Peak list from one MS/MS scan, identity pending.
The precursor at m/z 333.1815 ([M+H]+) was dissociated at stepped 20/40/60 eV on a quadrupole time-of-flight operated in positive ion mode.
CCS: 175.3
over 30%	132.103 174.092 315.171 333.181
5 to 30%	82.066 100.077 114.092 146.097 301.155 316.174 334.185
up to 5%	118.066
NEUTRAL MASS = 332.1736
PRECURSOR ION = C18H25N2O4+
FRAGMENTS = 315.171 C18H23N2O3+; 174.092 C11H12NO+; 132.103 C6H14NO2+; 114.092 C6H12NO+; 100.077 C5H10NO+
NEUTRAL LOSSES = H2O (water) to 315.171
FORMULA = C18H24N2O4
RDBE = 8
GROUPS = amide, lactam, alcohol, methoxy, benzene ring, pyrrolidine
SMILES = COC1CC(CO)N(C(=O)Cc2cccc(N3CCCC3=O)c2)C1
